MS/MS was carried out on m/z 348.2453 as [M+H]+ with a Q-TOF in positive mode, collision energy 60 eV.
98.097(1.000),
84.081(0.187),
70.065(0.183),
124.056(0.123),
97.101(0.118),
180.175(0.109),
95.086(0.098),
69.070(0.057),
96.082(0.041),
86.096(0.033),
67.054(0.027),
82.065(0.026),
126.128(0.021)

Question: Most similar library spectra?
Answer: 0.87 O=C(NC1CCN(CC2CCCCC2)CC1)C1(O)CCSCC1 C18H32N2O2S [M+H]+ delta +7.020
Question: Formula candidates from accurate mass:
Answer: C20H30FN3O (+2.1 ppm), C19H35ClFNO (-3.2 ppm), C20H33N3S (-4.3 ppm), C15H30F5N3 (+5.9 ppm); 14 CHNOPSFCl formulas within 10 ppm
Question: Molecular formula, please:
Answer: C20H30FN3O
Question: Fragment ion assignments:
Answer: 98.097 C6H12N+, 84.081 C5H10N+, 70.065 C4H8N+
Question: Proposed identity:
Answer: 2-{[1-(cyclohexylmethyl)piperidin-4-yl]amino}-2-(4-fluorophenyl)acetamide
Question: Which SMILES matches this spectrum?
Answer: NC(=O)C(NC1CCN(CC2CCCCC2)CC1)c1ccc(F)cc1
